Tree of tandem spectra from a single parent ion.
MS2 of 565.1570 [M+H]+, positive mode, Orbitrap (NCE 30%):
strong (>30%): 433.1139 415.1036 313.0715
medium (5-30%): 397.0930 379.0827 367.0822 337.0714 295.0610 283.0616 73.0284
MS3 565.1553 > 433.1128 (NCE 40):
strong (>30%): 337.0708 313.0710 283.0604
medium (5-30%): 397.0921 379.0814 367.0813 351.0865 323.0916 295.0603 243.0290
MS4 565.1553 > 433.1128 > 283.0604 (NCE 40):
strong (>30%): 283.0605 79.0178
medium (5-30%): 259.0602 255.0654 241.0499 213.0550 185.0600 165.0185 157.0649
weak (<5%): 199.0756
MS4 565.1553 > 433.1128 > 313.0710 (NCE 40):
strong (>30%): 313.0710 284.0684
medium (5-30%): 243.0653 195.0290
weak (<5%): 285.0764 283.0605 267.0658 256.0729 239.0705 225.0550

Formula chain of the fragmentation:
C26H29O14+ -(C5H8O4)-> C21H21O10+ -(C5H10O5)-> C16H11O5+
C26H29O14+ -(C5H8O4)-> C21H21O10+ -(C4H8O4)-> C17H13O6+
{"formula": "C26H28O14", "smiles": "c1(O)cc(O)c2c(=O)c(-c3ccc(O)cc3)coc2c1C1OC(CO)C(O)C(OC2OCC(O)C(O)C2O)C1O"}
